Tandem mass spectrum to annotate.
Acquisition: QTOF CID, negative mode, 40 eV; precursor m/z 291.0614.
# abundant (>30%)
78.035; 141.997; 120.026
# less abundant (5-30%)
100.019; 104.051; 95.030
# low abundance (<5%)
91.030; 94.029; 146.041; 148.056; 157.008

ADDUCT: [M-H]-
FORMULA: C14H13FN2O2S
SMILES: c1(F)cccc(C2(NS(=O)(=O)c3cccnc3)CC2)c1
